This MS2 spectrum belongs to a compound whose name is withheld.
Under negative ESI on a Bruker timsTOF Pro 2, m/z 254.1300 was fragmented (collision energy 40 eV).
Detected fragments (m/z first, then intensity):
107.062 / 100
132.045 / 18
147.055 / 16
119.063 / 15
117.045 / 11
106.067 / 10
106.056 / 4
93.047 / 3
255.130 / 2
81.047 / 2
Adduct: [M-H]-
Formula: C15H17N3O
Groups: amide; benzene ring; imidazole
Smiles: O=C(Cn1ccnc1C1CC1)Nc1ccccc1C
